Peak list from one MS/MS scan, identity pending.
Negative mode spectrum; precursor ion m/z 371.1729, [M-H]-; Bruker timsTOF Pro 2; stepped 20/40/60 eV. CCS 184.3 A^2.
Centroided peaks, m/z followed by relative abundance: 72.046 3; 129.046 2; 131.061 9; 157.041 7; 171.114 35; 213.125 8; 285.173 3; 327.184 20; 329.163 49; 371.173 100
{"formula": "C19H24N4O4", "name": "2-{N-[1-(2-{imidazo[1,2-a]pyridin-2-yl}acetyl)azepan-4-yl]acetamido}acetic acid", "smiles": "CC(=O)N(CC(=O)O)C1CCCN(C(=O)Cc2cn3ccccc3n2)CC1"}
